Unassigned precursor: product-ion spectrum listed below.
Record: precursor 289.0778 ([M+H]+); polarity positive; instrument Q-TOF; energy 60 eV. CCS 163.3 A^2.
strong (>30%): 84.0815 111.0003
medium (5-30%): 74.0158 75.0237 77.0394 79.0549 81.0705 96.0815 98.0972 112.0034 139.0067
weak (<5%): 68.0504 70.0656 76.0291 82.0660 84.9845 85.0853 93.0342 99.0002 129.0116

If [M+H]+ is correct, the neutral compound is 289.0778 - 1.0073 = 288.0705 Da.
Of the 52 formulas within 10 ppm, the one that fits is C12H17ClN2O2S (+2.1 ppm, RDBE 5).
Assign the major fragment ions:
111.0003 C6H4Cl+, loss of C6H14N2O2S
98.0972 C6H12N+, loss of C6H6ClNO2S
84.0815 C5H10N+, loss of C7H8ClNO2S; tetrahydropyridinium (piperidine type)
79.0549 C6H7+, loss of C6H11ClN2O2S
75.0237 C6H3+, loss of C6H15ClN2O2S
Portions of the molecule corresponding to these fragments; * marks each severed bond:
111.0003 *c1ccccc1Cl
98.0972 *CC1CCCCN1
84.0815 *C1CCCCN1
79.0549 *c1ccccc1*
The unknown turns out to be 2-chloro-N-[(piperidin-2-yl)methyl]benzene-1-sulfonamide; its formula is C12H17ClN2O2S and its SMILES is O=S(=O)(NCC1CCCCN1)c1ccccc1Cl.
